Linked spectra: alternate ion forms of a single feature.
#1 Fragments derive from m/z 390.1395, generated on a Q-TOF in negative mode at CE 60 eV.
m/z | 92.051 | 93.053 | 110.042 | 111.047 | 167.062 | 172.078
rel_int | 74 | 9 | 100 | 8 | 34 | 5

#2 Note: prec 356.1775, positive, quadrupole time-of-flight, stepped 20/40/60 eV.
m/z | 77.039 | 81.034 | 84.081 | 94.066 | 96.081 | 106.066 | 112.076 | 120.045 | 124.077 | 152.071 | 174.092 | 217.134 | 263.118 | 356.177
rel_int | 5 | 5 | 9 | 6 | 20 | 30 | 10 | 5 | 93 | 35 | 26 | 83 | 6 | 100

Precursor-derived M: 355.1701 from 390.1395 as [M+Cl]-, 355.1702 from 356.1775 as [M+H]+.
{"formula": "C20H22FN3O2", "fragments": "from the [M+Cl]- precursor, 110.042 C6H5FN-", "smiles": "O=C(CN1CCC(C(=O)Nc2ccccc2)CC1)Nc1ccc(F)cc1"}
